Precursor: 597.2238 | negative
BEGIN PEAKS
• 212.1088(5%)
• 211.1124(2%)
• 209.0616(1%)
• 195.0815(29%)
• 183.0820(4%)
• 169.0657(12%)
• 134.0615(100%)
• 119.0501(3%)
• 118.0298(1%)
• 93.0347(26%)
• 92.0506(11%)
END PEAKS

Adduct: [2M-H]-
Formula: C17H17NO4
Precursor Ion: C34H33N2O8-
Fragments: 212.1088 C14H14NO-, 195.0815 C14H11O-, 169.0657 C12H9O-, 134.0615 C8H8NO-, 93.0347 C6H5O-
Smiles: c1cccc(Oc2ccccc2)c1C(C)NC(=O)CC(=O)O
Instrument: Bruker timsTOF Pro 2
Collision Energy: 60 eV
Ccs: 246.7
